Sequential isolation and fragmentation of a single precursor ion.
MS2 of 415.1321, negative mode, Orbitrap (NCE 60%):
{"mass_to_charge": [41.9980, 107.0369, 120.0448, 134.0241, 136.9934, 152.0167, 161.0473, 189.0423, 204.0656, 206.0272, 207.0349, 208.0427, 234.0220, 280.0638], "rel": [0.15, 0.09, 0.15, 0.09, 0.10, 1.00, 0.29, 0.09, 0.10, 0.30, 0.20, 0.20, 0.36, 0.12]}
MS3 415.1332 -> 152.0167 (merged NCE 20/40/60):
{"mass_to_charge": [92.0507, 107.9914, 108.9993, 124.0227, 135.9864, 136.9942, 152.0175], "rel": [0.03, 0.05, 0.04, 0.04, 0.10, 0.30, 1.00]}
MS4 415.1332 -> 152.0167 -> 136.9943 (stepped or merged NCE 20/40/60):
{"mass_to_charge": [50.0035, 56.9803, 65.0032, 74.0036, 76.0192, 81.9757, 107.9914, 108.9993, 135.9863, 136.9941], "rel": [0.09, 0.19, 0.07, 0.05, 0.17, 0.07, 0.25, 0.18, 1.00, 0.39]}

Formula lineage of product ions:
C21H23N2O5S- -(C14H17NO4)-> C7H6NOS- -(CH3)-> C6H3NOS-
Adduct	[M-H]-
Formula	C21H24N2O5S
Smiles	CCOC(=O)c1cc(CC)sc1NC(=O)C1CC(=O)N(c2ccc(OC)cc2)C1
Name	ethyl 5-ethyl-2-({[1-(4-methoxyphenyl)-5-oxopyrrolidin-3-yl]carbonyl}amino)thiophene-3-carboxylate
